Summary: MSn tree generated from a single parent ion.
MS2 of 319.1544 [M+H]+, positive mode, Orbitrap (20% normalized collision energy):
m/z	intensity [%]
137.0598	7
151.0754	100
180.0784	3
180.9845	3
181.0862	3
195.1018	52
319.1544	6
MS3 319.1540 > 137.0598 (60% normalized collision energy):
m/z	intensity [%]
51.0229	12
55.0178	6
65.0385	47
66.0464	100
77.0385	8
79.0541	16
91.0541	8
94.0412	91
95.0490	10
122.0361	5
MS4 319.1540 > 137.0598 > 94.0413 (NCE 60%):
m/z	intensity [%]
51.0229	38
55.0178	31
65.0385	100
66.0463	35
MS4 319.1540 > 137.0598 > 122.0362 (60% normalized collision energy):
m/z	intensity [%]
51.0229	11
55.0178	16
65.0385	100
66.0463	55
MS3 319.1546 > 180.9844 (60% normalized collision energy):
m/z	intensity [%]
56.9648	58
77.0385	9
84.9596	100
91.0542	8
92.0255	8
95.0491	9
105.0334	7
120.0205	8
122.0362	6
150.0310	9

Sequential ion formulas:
C18H23O5+ -(C10H14O3)-> C8H9O2+ -(C2H3O)-> C6H6O+
C18H23O5+ -(C10H14O3)-> C8H9O2+ -(CH3)-> C7H6O2+
Deduce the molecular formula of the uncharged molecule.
C18H22O5
Q: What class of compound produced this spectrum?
Phenylpropanoids and polyketides > Stilbenes
Natural-product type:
Shikimates and Phenylpropanoids / Stilbenoids / Monomeric stilbenes
What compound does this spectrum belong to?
Erianin
What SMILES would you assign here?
O(C)c1c(OC)cc(CCc2ccc(OC)c(O)c2)cc1OC
